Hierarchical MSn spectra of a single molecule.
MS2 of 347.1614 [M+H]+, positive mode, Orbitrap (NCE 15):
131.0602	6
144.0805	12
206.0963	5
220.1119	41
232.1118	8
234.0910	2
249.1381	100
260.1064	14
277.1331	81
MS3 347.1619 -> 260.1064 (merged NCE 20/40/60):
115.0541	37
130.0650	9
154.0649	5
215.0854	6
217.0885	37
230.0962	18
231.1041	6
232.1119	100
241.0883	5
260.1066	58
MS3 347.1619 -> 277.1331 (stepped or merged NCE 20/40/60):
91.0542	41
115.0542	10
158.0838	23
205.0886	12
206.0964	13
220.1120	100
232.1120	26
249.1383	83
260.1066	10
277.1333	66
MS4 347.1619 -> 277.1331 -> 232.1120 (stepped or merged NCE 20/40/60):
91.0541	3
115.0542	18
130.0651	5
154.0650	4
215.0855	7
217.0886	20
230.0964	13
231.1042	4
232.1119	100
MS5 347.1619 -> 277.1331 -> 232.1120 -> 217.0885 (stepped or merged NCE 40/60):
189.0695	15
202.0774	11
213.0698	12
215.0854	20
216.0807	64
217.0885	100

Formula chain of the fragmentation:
C19H19N6O+ -(CH5N5)-> C18H14NO+
C19H19N6O+ -(CH2N4)-> C18H17N2O+ -(CH3NO)-> C17H14N+ -(CH3)-> C16H11N+
{"formula": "C19H18N6O", "smiles": "O=C(NCCc1c[nH]c2ccccc12)C(c1ccccc1)n1cnnn1", "name": "EiM08-18158"}
